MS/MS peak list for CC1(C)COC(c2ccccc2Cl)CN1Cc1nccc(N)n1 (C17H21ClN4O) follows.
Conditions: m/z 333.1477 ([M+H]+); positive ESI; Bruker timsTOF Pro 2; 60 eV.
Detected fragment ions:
[
69.0457,0.19
81.0455,0.07
91.0545,0.14
95.0483,0.33
96.0557,0.20
103.0549,0.16
108.0556,0.05
109.0639,1.00
117.0581,0.14
118.0655,0.87
123.0669,0.14
125.0157,0.15
130.0654,0.19
131.0743,0.06
135.0668,0.05
138.0231,0.05
139.0301,0.05
153.0348,0.22
208.0877,0.07
209.0948,0.16
]
Ion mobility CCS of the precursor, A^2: 177.1
